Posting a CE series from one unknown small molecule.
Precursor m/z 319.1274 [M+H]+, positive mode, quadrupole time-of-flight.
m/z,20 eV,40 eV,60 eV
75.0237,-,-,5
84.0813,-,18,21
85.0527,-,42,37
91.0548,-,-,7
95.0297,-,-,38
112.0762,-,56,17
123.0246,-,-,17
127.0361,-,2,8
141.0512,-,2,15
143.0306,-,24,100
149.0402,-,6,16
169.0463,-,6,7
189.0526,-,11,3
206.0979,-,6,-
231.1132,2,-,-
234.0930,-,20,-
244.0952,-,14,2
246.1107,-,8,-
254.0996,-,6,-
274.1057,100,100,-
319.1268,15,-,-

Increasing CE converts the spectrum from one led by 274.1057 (C13H15F3NO2+) to one led by 143.0306 (C7H5F2O+).
Fragments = 274.1057 C13H15F3NO2+, 244.0952 C12H13F3NO+, 234.0930 C13H13FNO2+, 189.0526 C9H8F3O+, 149.0402 C9H6FO+, 143.0306 C7H5F2O+, 141.0512 C8H7F2+, 123.0246 C7H4FO+
Formula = C14H17F3N2O3
Smiles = c1cccc(C(F)(F)F)c1OCCN1CCOCC1C(N)=O
